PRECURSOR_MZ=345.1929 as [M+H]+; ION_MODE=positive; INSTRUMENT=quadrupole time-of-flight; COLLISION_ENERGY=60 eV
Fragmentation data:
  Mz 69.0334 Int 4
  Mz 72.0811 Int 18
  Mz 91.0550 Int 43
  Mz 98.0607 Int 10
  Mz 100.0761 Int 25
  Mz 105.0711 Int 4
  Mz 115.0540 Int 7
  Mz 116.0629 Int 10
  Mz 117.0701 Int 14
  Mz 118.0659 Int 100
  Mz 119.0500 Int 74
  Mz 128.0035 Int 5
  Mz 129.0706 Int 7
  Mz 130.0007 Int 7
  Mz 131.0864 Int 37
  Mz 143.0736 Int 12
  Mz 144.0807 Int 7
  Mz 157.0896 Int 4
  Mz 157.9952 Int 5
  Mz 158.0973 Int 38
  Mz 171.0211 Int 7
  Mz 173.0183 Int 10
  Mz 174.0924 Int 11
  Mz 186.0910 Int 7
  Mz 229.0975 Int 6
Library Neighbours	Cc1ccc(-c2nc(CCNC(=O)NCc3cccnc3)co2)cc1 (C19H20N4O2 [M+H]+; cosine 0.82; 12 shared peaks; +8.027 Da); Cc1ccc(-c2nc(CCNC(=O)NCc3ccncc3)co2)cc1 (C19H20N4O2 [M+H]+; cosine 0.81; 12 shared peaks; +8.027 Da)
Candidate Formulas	C18H24N4O3 (+2.3 ppm), C18H24F4N2 (-5.6 ppm), C15H28N4O3S (-7.5 ppm); 41 CHNOPSFCl formulas within 10 ppm
Formula	C18H24N4O3
Fragments	158.0973 C11H12N+; 118.0659 C8H8N+; 100.0761 C5H10NO+; 91.0550 C7H7+; 72.0811 C4H10N+
Smiles	Cc1ccc(-c2nc(CCNC(=O)NCC(C)(C)C(N)=O)co2)cc1
